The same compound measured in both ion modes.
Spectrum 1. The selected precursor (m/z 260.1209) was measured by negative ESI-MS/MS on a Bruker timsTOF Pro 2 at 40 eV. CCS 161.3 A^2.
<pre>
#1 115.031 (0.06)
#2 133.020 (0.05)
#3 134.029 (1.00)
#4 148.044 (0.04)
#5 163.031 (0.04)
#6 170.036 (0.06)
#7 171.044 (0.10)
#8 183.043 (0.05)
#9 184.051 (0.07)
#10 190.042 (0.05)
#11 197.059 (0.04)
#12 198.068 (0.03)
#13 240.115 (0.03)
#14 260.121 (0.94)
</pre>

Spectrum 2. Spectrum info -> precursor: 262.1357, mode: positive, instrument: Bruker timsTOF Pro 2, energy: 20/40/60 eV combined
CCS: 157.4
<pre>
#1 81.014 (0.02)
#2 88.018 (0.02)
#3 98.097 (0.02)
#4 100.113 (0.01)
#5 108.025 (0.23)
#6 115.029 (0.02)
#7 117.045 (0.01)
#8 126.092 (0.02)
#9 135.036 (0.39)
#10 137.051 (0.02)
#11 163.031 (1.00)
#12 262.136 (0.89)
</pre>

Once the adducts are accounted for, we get 261.1282 from 260.1209 as [M-H]-; 261.1284 from 262.1357 as [M+H]+.
formula: C14H16FN3O
fragments: from the [M+H]+ precursor, 163.031 C8H4FN2O+, 135.036 C7H4FN2+
smiles: O=C(c1ccc2[nH]cnc2c1F)N1CCCCCC1
